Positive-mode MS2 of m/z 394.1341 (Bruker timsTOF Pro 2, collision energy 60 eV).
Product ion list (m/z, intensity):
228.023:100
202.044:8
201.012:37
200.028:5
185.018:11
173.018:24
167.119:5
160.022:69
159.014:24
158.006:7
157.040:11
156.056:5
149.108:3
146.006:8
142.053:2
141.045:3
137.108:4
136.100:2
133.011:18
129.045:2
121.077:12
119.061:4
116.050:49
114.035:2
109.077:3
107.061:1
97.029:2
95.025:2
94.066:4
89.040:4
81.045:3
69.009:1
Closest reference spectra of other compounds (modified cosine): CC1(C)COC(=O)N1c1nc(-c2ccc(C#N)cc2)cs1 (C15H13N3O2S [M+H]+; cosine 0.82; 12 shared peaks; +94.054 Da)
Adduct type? [M+H]+
Candidate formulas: C20H19N5O2S (+2.2 ppm), C12H29ClN3O5PS (+3.6 ppm), C17H23N5O2S2 (-6.3 ppm), C24H21ClFNO (-7.0 ppm); 140 CHNOPSFCl formulas within 10 ppm
Deduce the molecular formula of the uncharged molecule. C20H19N5O2S
Proposed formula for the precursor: C20H20N5O2S+
Which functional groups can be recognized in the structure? amide; nitrile; benzene ring; pyrazole; thiazole
Structural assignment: CCn1nccc1C1OCCC1C(=O)Nc1nc(-c2ccc(C#N)cc2)cs1
